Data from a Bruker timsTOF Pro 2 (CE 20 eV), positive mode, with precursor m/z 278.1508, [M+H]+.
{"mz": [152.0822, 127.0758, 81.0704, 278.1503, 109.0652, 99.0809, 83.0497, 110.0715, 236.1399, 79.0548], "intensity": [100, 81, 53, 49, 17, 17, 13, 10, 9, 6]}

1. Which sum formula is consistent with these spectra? C14H19N3O3
2. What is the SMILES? CC(=O)Nc1cccnc1NC(=O)C1CCCOCC1
